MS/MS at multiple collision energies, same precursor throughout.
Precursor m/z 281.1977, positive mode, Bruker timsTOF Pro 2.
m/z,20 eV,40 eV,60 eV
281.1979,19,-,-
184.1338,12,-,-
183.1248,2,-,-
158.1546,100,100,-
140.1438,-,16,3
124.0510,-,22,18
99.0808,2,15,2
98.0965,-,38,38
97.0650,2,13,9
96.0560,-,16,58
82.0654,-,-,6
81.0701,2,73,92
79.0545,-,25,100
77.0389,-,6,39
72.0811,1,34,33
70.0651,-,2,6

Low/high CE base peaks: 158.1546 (C9H20NO+) / 79.0545 (C6H7+).
adduct: [M+H]+
formula: C14H24N4O2
smiles: CCCN(CC1CCCCO1)C(=O)Nc1cnn(C)c1
